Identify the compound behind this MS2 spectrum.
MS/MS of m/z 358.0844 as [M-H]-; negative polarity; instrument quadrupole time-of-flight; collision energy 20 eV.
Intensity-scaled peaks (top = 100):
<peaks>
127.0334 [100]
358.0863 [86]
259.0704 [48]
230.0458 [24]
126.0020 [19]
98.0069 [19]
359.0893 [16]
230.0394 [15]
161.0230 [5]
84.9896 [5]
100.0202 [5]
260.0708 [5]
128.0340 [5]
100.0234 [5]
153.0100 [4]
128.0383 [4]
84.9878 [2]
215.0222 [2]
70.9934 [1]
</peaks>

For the [M-H]- case the neutral comes to 358.0844 + 1.0073 = 359.0917 Da.
Searched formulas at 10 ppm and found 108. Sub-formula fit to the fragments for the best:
C15H16F3N3O2S +0.4 ppm, 94%
C16H20F2NO2PS -1.0 ppm, 94%
C17H20ClF2NOS -1.5 ppm, 94%
Rather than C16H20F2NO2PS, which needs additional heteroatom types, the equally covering C15H16F3N3O2S is selected (+0.4 ppm, RDBE 8).
Identify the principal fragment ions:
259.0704 C11H10F3N2O2-, loss of C4H5NS
161.0230 C7H4F3O-, loss of C8H11N3OS
127.0334 C5H7N2S-, loss of C10H8F3NO2
126.0020 C5H4NOS-, loss of C10H11F3N2O
98.0069 C4H4NS-, loss of C11H11F3N2O2
84.9896 CF3O-, loss of C14H15N3OS
Putative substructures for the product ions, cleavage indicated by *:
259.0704 *CNC(=O)NC(C)c1ccc(OC(F)(F)F)cc1
161.0230 *c1ccc(OC(F)(F)F)cc1
127.0334 *NCc1scnc1C
98.0069 *c1scnc1C
Verdict: Cc1ncsc1CNC(=O)NC(C)c1ccc(OC(F)(F)F)cc1 (formula C15H16F3N3O2S).
Record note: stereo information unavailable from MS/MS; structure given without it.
